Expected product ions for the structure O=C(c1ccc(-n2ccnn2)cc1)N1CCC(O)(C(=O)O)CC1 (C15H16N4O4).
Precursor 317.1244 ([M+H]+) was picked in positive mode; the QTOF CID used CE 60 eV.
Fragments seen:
m/z       Abund %   label
-----------------------------
70.0295   4         C3H4NO+
74.0159   5         C6H2+
75.0236   27        C6H3+
76.0310   15        C6H4+
77.0383   6         C6H5+
89.0391   100       C7H5+
90.0344   7         C6H4N+
91.0548   9
98.0239   8         C4H4NO2+
103.0184  8         C7H3O+
104.0263  52
116.0504  99        C8H6N+
132.0816  7         C9H10N+
144.0465  73        C9H6NO+
145.0645  74        C10H9O+
172.0518  22        C9H6N3O+
174.0666  5         C9H8N3O+
201.0782  21        C10H9N4O+
229.0978  5
271.1194  35        C14H15N4O2+
CCS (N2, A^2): 186.2
